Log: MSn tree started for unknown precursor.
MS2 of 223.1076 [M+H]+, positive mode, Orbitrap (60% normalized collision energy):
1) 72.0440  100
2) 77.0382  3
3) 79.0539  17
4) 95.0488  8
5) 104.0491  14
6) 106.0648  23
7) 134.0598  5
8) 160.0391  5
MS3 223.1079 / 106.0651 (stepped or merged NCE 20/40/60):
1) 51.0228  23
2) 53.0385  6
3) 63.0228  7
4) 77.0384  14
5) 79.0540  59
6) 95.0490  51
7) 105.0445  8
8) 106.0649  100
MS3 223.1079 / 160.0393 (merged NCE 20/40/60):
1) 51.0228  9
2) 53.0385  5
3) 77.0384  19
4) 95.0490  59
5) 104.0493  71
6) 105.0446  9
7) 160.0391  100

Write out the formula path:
C11H15N2O3+, minus C4H7NO3 gives C7H8N+
C11H15N2O3+, minus C2H9NO gives C9H6NO2+
Formula: C11H14N2O3
Smiles: Cc1ccc(NC(=O)N(C)C)c(C(=O)O)c1
